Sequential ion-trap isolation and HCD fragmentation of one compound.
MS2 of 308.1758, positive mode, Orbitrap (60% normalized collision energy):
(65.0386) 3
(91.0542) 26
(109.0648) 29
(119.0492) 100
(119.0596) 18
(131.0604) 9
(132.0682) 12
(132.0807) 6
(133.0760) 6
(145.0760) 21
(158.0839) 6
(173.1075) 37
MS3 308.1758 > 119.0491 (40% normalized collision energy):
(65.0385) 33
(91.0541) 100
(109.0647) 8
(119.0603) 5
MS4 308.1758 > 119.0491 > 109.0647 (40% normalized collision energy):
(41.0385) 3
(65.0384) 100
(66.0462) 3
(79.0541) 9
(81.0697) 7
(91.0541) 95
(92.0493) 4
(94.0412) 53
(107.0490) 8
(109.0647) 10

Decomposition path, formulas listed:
C19H22N3O+ -(C11H15N3)-> C8H7O+
Which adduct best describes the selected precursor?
[M+H]+
Formula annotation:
C19H21N3O
Give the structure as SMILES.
CCCn1c(CNC(=O)c2cccc(C)c2)nc2ccccc21
